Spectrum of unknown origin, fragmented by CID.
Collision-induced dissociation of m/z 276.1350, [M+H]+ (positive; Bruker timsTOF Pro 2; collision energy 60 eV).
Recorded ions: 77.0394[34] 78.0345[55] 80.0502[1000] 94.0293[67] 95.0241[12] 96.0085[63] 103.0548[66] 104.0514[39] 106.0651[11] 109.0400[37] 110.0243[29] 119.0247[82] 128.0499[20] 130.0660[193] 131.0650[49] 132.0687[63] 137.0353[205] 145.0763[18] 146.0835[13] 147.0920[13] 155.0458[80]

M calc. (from [M+H]+): 276.1350 - 1.0073 = 275.1277 Da
Within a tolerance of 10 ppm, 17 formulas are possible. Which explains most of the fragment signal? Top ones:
C11H18FN3O4 -1.5 ppm, 66%
C14H17N3O3 +2.7 ppm, 95%
C9H18ClN7O +5.8 ppm, 71%
C12H14FN7 -6.4 ppm, 69%
C8H18N7O2P +6.4 ppm, 85%
Consensus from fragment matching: C14H17N3O3 (+2.7 ppm error, RDBE 8).
Product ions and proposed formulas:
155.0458 C6H7N2O3+, loss of C8H11N
137.0353 C6H5N2O2+, loss of C8H13NO
130.0660 C9H8N+, loss of C5H10N2O3
119.0247 C6H3N2O+, loss of C8H15NO2
103.0548 C8H7+, loss of C6H11N3O3
94.0293 C5H4NO+, loss of C9H14N2O2
80.0502 C5H6N+, loss of C9H12N2O3
Observed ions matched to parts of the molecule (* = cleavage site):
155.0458 *OC(=O)C1=C(C)NC(=O)NC1*
137.0353 *C(=O)C1=C(C)NC(=O)NC1*
80.0502 *c1cccnc1
The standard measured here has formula C14H17N3O3 and structure CC1=C(C(=O)OC(C)C)C(c2cccnc2)NC(=O)N1.
